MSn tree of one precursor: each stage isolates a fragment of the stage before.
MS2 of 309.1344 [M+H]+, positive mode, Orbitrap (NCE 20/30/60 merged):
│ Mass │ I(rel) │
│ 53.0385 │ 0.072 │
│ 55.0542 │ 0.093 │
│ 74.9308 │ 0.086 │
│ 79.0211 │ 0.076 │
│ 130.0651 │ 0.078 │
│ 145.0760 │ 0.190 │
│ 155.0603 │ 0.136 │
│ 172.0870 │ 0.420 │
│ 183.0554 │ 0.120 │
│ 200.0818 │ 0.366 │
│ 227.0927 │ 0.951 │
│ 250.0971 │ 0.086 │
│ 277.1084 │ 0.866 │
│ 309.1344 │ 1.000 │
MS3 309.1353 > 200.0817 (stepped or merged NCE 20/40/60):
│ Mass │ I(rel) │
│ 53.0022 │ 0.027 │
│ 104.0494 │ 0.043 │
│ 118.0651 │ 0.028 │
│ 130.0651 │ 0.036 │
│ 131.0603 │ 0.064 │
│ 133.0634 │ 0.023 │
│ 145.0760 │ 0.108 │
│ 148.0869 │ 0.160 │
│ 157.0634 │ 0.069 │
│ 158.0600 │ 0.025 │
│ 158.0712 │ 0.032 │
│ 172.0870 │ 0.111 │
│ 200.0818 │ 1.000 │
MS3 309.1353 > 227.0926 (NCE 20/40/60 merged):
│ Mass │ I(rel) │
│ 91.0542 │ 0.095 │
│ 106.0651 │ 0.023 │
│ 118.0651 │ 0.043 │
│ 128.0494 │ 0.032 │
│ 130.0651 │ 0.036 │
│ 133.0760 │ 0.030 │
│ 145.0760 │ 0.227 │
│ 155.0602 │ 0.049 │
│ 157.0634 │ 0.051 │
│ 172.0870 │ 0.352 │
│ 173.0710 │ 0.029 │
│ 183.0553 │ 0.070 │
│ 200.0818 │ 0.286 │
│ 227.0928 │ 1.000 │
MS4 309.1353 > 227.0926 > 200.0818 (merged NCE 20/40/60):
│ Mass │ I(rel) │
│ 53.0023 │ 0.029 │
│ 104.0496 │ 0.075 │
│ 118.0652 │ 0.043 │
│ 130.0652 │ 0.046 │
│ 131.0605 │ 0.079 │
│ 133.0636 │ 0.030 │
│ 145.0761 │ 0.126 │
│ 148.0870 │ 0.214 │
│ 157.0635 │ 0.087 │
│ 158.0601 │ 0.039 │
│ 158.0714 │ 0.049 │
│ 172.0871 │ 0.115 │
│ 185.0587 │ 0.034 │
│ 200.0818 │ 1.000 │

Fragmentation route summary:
C17H17N4O2+ -(C5H6O)-> C12H11N4O+ -(CHN)-> C11H10N3O+
FORMULA	C17H16N4O2
SMILES	COCC#CCn1cnc2c(cnn2-c2ccc(C)cc2)c1=O
